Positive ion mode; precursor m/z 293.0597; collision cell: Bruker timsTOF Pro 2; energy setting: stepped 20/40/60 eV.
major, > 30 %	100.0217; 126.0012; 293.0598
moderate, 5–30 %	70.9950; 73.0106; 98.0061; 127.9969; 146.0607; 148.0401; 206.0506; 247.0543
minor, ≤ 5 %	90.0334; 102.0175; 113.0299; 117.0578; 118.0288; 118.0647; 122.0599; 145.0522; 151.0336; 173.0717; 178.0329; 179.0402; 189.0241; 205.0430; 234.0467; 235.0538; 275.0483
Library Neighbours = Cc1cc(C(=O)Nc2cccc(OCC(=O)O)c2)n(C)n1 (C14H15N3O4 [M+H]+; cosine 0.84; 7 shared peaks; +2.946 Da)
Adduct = [M+H]+
Formula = C13H12N2O4S
Fragments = 126.0012 C5H4NOS+; 100.0217 C4H6NS+; 98.0061 C4H4NS+
Smiles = Cc1ncsc1C(=O)Nc1cccc(OCC(=O)O)c1
